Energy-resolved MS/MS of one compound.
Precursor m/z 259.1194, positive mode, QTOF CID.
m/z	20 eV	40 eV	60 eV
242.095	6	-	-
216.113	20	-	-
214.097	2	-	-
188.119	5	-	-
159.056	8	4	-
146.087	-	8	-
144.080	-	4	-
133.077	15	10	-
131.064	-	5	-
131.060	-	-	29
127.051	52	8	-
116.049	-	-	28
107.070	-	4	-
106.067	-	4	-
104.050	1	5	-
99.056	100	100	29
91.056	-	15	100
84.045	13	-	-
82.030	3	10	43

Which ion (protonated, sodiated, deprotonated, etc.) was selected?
[M+H]+
Identify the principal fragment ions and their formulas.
216.113 C12H14N3O+, 133.077 C8H9N2+, 131.060 C8H7N2+, 99.056 C4H7N2O+, 84.045 C4H6NO+, 82.030 C4H4NO+
Composition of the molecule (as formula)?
C13H14N4O2
Identify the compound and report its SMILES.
C1CC1(NC(N)=O)c1nc(-c2ccc(C)cc2)no1
